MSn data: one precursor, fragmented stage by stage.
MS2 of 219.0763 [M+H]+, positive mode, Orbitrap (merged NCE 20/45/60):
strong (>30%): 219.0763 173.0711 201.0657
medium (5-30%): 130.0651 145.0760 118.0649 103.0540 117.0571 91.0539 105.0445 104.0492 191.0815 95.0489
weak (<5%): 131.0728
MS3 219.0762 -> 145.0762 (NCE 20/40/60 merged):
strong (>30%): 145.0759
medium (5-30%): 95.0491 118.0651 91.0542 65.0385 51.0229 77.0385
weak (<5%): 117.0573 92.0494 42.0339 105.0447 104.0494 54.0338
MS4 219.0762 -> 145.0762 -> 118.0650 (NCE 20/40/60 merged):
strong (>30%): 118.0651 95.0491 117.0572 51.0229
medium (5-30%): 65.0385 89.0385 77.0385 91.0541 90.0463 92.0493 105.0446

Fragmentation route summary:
C11H11N2O3+ -(C2H2O3)-> C9H9N2+ -(CHN)-> C8H8N+
formula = C11H10N2O3
smiles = Cc1c[nH]c(=O)n1-c1cccc(C(=O)O)c1
name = 3-(5-methyl-2-oxo-2,3-dihydro-1H-imidazol-1-yl)benzoic acid
